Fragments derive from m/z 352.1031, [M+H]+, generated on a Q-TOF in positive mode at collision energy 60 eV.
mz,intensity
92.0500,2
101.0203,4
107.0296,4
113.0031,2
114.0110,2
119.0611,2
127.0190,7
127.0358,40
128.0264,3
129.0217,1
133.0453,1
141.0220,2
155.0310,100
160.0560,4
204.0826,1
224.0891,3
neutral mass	351.0950
precursor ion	C17H17ClF2N3O+
fragments	224.0891 C12H12F2NO+, 160.0560 C10H7FN+, 155.0310 C8H5F2O+, 127.0358 C7H5F2+, 107.0296 C7H4F+
formula	C17H16ClF2N3O
rdbe	10
smiles	Cc1cc(F)c(C(=O)N2CCN(c3ccncc3Cl)CC2)cc1F
